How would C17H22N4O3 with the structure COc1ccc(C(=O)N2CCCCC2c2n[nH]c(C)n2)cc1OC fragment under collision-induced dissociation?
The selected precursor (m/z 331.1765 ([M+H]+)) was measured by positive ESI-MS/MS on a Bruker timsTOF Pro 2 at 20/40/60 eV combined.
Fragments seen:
MAJOR [> 30 %]: 165.056 [C9H9O3+]. MODERATE [5–30 %]: 77.039 [C6H5+] 137.061 [C8H9O2+] 331.177 [C17H23N4O3+]. MINOR [≤ 5 %]: 94.042 109.066 [C7H9O+] 122.037.
Collision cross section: 180.9
